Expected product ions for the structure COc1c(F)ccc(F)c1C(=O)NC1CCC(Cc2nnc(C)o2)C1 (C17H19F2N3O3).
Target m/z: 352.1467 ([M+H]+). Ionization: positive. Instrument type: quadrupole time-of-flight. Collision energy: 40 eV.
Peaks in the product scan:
large: 171.0261
medium: 156.0021	165.1029
small: 99.0557
CCS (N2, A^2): 172.8
